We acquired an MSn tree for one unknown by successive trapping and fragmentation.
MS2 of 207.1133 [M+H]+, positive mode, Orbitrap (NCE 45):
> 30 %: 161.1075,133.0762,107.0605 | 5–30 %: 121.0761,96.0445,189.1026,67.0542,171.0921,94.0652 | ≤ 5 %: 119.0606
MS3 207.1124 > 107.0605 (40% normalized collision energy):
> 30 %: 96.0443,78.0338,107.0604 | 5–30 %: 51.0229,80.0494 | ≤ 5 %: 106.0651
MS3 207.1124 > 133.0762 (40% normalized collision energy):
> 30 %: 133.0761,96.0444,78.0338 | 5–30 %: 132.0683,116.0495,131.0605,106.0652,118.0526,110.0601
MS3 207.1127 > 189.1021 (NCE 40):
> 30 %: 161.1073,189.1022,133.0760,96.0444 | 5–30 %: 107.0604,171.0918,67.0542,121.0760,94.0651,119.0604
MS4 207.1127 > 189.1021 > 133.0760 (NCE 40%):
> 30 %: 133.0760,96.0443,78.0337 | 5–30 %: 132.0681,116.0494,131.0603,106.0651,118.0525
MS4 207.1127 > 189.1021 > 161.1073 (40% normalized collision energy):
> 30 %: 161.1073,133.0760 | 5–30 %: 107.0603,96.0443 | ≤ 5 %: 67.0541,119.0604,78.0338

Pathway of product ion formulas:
C11H15N2O2+ -(C5H8O2)-> C6H7N2+
C11H15N2O2+ -(C3H6O2)-> C8H9N2+
C11H15N2O2+ -(H2O)-> C11H13N2O+ -(C3H4O)-> C8H9N2+
C11H15N2O2+ -(H2O)-> C11H13N2O+ -(CO)-> C10H13N2+
FORMULA: C11H14N2O2
SMILES: O=C(O)C1CCCN(c2ccccn2)C1
